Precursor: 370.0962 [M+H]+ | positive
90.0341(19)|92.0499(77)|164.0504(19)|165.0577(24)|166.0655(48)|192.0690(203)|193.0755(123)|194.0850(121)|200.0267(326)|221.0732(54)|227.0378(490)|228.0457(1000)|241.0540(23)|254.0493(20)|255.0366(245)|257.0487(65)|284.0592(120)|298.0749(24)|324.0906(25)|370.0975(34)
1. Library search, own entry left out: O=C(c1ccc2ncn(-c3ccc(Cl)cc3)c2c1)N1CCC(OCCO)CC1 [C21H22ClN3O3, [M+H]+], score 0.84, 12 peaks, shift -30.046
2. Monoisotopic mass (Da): 369.0880
3. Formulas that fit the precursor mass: C19H16ClN3O3 (+2.5 ppm), C9H17ClFN9O2S (-2.5 ppm), C17H12FN5O4 (+4.3 ppm), C9H13F6N5O4 (+4.7 ppm), C15H20N3O4PS (-6.2 ppm); 130 CHNOPSFCl formulas within 10 ppm
4. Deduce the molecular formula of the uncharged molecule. C19H16ClN3O3
5. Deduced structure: O=C(O)C1CCN(C(=O)c2ccc3ncn(-c4ccc(Cl)cc4)c3c2)C1
6. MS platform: Bruker timsTOF Pro 2
7. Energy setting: 60 eV
8. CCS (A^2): 191.8
